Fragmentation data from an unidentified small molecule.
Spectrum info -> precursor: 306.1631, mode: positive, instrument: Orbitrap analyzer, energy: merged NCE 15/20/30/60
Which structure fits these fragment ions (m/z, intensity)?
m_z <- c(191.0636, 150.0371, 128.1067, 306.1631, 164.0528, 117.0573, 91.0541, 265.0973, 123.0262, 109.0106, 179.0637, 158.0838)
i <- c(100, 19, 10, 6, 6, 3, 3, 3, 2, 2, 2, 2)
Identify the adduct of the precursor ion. [M+H]+. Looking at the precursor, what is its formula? C16H24N3OS+. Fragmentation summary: 191.0636 C10H11N2S+; 128.1067 C7H14NO+. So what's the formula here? C16H23N3OS. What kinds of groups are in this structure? secondary amine, thiophene, pyrimidine. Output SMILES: Cc1nc(C)c2c(C)c(CNCC3CCCCO3)sc2n1.
